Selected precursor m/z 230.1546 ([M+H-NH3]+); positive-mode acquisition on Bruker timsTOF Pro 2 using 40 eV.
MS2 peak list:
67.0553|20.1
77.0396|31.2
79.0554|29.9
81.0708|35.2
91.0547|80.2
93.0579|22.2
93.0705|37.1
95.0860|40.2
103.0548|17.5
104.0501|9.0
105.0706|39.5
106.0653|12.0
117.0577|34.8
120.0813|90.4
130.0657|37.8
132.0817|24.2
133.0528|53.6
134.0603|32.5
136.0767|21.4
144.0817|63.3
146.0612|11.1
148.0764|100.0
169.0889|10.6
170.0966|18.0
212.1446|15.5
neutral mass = 246.1732
formula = C15H22N2O
rdbe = 6
groups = amide, aniline nitrogen, benzene ring
smiles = Cc1cccc(NCC2CCCCC2)c1C(N)=O
